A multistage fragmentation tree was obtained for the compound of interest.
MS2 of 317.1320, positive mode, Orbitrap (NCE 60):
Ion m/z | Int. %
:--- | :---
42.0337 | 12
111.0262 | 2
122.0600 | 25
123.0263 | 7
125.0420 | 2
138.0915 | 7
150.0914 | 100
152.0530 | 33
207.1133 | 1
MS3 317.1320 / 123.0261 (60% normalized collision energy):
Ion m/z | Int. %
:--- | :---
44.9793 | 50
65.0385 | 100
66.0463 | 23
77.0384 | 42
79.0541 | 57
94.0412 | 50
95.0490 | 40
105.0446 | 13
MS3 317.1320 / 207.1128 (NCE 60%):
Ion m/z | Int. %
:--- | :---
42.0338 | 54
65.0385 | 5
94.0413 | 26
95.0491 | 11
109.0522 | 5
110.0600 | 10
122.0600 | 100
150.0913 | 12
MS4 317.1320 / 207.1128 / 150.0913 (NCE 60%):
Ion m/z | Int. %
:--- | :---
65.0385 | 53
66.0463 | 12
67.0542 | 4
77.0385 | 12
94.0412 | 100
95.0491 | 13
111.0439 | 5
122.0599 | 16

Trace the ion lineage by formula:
C17H21N2O2S+, minus C10H14N2O2 gives C7H7S+
C17H21N2O2S+, minus C6H6S gives C11H15N2O2+, minus C2H3NO gives C9H12NO+
ADDUCT: [M+H]+
FORMULA: C17H20N2O2S
SMILES: CCOc1ccc(NC(=O)CN2CCc3sccc3C2)cc1
